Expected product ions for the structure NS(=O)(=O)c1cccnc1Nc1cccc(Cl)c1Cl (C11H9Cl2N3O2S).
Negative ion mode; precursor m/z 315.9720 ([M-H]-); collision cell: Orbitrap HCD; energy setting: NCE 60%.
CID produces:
**Intense (> 30 %)** 77.9653 159.9728
**Moderate (5–30 %)** 79.9810 91.0301 108.0329 158.9650
**Faint (≤ 5 %)** 78.9731 93.0457
